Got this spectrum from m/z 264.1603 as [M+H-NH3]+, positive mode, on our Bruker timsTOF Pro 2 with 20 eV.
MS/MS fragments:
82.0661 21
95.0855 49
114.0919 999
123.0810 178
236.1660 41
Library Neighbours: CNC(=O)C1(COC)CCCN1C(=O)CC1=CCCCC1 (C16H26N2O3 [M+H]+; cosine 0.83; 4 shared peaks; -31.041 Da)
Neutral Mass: 280.1787
Formula: C15H24N2O3
Rdbe: 5
Smiles: COCC1(C(N)=O)CCCN1C(=O)CC1=CCCCC1
